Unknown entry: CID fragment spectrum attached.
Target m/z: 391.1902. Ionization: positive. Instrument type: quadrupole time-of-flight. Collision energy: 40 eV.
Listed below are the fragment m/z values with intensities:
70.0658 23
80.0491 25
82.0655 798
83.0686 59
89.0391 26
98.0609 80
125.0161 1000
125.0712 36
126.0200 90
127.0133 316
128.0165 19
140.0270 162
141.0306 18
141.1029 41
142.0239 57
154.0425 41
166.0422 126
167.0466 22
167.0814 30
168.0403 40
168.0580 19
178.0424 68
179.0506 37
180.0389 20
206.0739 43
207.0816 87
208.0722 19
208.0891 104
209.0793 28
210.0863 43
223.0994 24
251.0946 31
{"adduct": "[M+H]+", "formula": "C20H27ClN4O2", "smiles": "Cc1nn(C)c(C)c1OCC(=O)NC1CCN(Cc2ccc(Cl)cc2)CC1"}
